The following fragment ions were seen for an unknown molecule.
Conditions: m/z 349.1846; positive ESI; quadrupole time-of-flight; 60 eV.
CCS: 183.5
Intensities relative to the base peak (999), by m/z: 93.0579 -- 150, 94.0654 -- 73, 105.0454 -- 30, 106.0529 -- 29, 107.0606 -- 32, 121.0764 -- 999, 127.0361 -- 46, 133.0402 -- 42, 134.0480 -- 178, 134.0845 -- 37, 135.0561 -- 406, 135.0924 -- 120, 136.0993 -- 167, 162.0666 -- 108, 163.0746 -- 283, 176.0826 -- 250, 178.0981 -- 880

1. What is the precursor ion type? [M+H]+
2. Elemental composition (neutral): C18H22F2N4O
3. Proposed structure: CCN(Cc1c(F)cccc1F)C(=O)NCc1ccc(N(C)C)nc1
